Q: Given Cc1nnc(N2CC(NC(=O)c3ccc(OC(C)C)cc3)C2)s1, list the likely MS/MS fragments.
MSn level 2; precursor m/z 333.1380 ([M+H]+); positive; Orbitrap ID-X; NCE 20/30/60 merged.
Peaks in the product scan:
idx | Peak m/z | Rel. Int. % | annotation
1 | 54.0336 | 3 | C3H4N+
2 | 65.0383 | 3 | C5H5+
3 | 86.0055 | 2 | 
4 | 111.0437 | 4 | 
5 | 120.0441 | 3 | C7H6NO+
6 | 121.0282 | 100 | C7H5O2+
7 | 128.0274 | 2 | C4H6N3S+
8 | 146.0597 | 3 | C9H8NO+
9 | 154.0432 | 10 | C6H8N3S+
10 | 163.0754 | 52 | C10H11O2+
11 | 171.0699 | 2 | C6H11N4S+
12 | 176.0706 | 3 | C10H10NO2+
13 | 333.1381 | 63 | C16H21N4O2S+
